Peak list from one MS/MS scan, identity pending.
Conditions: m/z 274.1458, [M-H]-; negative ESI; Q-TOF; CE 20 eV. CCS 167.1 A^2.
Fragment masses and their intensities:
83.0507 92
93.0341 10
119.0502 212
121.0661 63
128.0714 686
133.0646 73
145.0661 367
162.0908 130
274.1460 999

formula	C16H21NO3
groups	amide; alcohol; benzene ring
smiles	CC(NC(=O)C1(O)CCCC1)C1COc2ccccc21
